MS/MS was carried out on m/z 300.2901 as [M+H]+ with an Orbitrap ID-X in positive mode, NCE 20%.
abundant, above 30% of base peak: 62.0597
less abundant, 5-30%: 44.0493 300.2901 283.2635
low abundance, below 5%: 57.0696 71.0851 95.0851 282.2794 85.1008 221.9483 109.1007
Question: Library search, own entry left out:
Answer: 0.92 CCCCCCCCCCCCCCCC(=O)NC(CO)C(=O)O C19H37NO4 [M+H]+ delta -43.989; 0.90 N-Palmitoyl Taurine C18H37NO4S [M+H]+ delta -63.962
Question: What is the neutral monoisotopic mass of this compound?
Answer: 299.2824
Question: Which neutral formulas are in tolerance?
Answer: C18H37NO2 (+1.3 ppm)
Question: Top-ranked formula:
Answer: C18H37NO2
Question: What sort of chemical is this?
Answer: Carboximidic acids and derivatives / Carboximidic acids
Question: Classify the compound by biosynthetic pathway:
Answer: Fatty acids; Fatty amides
Question: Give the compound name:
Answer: Palmitoylethanolamide
Question: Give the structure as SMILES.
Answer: CCCCCCCCCCCCCCCC(=O)NCCO
